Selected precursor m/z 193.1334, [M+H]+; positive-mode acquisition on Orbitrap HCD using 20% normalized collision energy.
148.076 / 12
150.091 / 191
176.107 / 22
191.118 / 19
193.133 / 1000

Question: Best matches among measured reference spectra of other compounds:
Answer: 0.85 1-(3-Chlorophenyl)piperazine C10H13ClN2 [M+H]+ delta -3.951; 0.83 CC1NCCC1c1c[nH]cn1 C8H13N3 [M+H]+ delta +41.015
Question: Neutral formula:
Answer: C11H16N2O
Question: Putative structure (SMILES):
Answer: c1c(OC)cccc1N1CCNCC1
Question: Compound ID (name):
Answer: 1-(3-Methoxyphenyl)piperazine
